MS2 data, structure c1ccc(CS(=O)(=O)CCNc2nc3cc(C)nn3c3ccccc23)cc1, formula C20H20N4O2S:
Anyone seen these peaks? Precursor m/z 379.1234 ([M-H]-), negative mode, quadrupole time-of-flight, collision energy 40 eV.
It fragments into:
large (over 30%)	63.9635; 197.0835
medium (5 to 30%)	77.9787; 105.0717; 155.0153; 154.0089
small (up to 5%)	169.0331; 117.0455
